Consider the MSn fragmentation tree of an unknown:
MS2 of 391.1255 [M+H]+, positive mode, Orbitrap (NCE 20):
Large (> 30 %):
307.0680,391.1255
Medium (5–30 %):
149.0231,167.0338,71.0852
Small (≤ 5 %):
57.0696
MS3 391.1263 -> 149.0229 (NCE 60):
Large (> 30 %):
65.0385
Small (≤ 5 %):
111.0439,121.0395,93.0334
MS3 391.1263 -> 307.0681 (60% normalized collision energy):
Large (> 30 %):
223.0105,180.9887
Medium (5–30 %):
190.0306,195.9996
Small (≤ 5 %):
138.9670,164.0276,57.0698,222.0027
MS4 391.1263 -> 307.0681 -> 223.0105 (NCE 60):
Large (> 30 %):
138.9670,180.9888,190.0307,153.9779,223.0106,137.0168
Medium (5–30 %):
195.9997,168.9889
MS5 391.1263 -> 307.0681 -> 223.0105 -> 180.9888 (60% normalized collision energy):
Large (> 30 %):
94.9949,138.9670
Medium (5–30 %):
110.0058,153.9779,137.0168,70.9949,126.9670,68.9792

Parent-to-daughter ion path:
C18H23N4O2S2+ -(C5H8O)-> C13H15N4OS2+ -(C5H8O)-> C8H7N4S2+ -(CH2N2)-> C7H5N2S2+
Question: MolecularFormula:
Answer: C18H22N4O2S2
Question: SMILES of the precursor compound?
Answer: CC(C)CC(=O)Nc1nc2cc3sc(NC(=O)CC(C)C)nc3cc2s1
